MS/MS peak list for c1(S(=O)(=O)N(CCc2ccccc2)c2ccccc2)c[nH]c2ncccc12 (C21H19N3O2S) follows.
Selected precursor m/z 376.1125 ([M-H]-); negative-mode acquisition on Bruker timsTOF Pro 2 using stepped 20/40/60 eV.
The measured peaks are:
**tall (above 30% of base peak)** 376.113	180.000	116.038
**medium (5-30%)** 132.033	115.030
Ion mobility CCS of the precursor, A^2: 187.4
